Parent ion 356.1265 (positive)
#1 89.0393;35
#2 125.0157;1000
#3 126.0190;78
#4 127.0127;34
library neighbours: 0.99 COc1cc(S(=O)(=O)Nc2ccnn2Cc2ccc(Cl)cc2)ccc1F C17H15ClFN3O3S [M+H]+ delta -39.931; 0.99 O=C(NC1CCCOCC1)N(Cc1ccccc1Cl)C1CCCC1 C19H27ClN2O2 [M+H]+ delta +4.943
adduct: [M+H]+
formula: C17H22ClNO5
rdbe: 7
smiles: O=C(O)CCN(C(=O)COCc1ccccc1Cl)C1CCOCC1
name: 3-{2-[(2-chlorophenyl)methoxy]-N-(oxan-4-yl)acetamido}propanoic acid
instrument: Bruker timsTOF Pro 2
collision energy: 40 eV
ccs: 180.1
